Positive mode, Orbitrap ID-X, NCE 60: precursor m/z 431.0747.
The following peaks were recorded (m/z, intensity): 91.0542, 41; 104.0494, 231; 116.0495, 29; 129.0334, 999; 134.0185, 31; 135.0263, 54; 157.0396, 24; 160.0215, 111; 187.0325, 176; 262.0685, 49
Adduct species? [M+H]+
Q: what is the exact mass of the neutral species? 430.0671
Formula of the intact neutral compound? C21H14N6OS2
SMILES: O=c1c(N=Nc2nccs2)c(-c2ccccc2)[nH]n1-c1nc(-c2ccccc2)cs1
Identify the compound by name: BTSA1
